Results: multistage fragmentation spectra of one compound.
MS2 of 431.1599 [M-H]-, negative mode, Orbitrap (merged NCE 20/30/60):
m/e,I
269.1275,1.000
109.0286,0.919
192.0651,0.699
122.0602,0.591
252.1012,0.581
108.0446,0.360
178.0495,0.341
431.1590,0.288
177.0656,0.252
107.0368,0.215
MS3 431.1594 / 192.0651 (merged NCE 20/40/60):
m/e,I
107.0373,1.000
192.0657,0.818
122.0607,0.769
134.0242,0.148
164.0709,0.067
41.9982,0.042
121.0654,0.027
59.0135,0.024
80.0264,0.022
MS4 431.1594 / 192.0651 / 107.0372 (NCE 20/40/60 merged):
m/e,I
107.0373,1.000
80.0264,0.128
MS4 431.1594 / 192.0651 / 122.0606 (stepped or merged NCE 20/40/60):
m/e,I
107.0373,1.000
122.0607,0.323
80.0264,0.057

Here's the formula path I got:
C25H23N2O5-, minus C15H13NO2 gives C10H10NO3-, minus C4H5O2 gives C6H5NO-
C25H23N2O5-, minus C15H13NO2 gives C10H10NO3-, minus C3H2O2 gives C7H8NO-
Q: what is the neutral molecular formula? C25H24N2O5. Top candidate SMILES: COc1cccc(NC(=O)C(Cc2ccccc2)NC(=O)C2COc3ccccc3O2)c1. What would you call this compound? EiM08-08788.
